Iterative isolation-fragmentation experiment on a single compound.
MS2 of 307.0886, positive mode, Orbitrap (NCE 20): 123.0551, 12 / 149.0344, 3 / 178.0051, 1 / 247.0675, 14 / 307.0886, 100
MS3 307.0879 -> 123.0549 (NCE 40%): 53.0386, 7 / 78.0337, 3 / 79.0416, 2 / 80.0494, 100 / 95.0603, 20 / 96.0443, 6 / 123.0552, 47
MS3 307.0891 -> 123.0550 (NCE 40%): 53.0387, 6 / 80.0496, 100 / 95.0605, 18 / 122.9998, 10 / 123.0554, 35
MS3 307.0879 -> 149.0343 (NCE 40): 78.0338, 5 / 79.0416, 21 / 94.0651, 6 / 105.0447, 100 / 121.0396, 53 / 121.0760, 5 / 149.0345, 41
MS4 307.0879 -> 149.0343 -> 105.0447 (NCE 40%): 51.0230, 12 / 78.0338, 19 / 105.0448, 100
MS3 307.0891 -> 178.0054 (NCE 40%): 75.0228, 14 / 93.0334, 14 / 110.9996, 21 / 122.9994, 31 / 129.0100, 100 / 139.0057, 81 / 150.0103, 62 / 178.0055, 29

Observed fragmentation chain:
C15H13F2N2O3+ -(C9H6F2O2)-> C6H7N2O+
C15H13F2N2O3+ -(C9H6F2O2)-> C6H7N2O+
1. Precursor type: [M+H]+
2. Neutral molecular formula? C15H12F2N2O3
3. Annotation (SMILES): O=C(O)CC(NC(=O)c1ccncc1)c1ccc(F)cc1F
